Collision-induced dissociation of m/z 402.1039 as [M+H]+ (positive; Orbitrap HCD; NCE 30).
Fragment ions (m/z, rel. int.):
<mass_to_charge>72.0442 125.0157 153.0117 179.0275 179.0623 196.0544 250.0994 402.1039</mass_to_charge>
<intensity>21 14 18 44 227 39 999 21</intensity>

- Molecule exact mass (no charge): 401.0965
- Identify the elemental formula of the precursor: C20H21ClN3O2S+
- Give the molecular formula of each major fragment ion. 250.0994 C14H17ClNO+, 196.0544 C8H10N3OS+, 179.0623 C11H12Cl+, 179.0275 C8H7N2OS+
- Which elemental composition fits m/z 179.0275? C8H7N2OS+
- What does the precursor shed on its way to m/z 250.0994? C6H4N2OS
- Neutral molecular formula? C20H20ClN3O2S
- Unsaturation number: 12
- Which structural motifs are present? amide; benzene ring; thiophene; pyrimidine; aryl chloride
- Proposed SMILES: O=C(NCCn1cnc2ccsc2c1=O)C1(c2ccc(Cl)cc2)CCCC1
